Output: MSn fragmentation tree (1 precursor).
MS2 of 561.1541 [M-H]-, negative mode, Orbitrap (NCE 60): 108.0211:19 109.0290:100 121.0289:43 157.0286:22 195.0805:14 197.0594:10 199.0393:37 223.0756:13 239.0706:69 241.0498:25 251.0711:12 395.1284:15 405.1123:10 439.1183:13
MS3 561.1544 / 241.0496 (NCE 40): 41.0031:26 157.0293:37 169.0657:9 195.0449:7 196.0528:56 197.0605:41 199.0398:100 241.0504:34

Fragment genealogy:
C34H25O8-, minus C20H16O4 gives C14H9O4-
{"formula": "C34H26O8", "smiles": "CC1=CC2c3c(O)cc(-c4cc5ccc(O)cc5o4)cc3OC3(c4ccc(O)cc4O)Oc4cc(O)ccc4C(C1)C23", "name": "Albanol A"}
